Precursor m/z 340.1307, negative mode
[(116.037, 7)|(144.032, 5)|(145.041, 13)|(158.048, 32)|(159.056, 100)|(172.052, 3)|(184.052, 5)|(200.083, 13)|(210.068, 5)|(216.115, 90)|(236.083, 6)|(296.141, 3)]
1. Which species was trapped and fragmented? [M-H]-
2. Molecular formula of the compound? C18H19N3O4
3. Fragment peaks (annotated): 216.115 C12H14N3O-, 200.083 C11H10N3O-, 159.056 C9H7N2O-, 158.048 C9H6N2O-, 145.041 C8H5N2O-
4. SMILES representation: CC(C)N(Cc1nc2ccccc2c(=O)[nH]1)Cc1ccc(C(=O)O)o1
5. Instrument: Bruker timsTOF Pro 2
6. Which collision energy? 40 eV
7. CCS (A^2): 181.1
